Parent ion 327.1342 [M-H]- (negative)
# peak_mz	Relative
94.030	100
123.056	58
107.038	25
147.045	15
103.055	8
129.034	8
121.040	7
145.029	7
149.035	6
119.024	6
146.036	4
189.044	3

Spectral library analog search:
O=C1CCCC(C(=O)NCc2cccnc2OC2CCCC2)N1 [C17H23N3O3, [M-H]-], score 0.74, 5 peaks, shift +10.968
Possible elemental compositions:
C14H24F3O3P (-0.1 ppm), C18H20N2O4 (-2.5 ppm), C11H25FN4O2S2 (+3.6 ppm); 50 CHNOPSFCl formulas within 10 ppm
Which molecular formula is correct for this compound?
C18H20N2O4
Formula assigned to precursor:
C18H19N2O4-
Determine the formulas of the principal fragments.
123.056 C6H7N2O-, 107.038 C6H5NO-, 94.030 C5H4NO-
Which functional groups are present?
amide, methoxy, benzene ring, pyridine
What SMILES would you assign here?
COc1ccc(OC)c(C2CC2C(=O)NCc2cc(=O)cc[nH]2)c1
Instrument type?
Bruker timsTOF Pro 2
Energy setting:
60 eV
CCS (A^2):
186.5
